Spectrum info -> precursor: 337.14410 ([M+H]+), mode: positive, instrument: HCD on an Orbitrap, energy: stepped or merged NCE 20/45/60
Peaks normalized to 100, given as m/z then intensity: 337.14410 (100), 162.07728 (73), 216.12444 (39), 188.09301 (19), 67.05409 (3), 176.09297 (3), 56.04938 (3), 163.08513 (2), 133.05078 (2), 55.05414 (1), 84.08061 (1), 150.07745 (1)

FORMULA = C14H20N6O2S
RDBE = 8
SMILES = Cn1ncc2c(N3CCC(NS(=O)(=O)C4CC4)CC3)ncnc21
